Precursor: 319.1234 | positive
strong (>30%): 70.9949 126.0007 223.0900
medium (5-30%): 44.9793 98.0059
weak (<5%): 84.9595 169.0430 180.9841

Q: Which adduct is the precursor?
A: [M+H]+
Q: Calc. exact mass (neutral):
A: 318.1150
Q: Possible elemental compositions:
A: C10H13F3N8O (-1.0 ppm), C7H20ClFN8OS (+2.5 ppm), C13H12F2N8 (+2.6 ppm), C15H18N4O2S (+3.4 ppm); 30 CHNOPSFCl formulas within 5 ppm
Q: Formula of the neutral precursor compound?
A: C15H18N4O2S
Q: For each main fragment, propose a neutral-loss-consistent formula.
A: 223.0900 C11H15N2OS+, 126.0007 C5H4NOS+, 98.0059 C4H4NS+
Q: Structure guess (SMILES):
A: Cc1ncsc1C(=O)N1CCCC(COc2ncccn2)C1
Q: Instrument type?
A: Orbitrap ID-X, MSn scans merged into one pseudo-MS2
Q: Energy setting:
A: NCE 15/20/40/60 merged
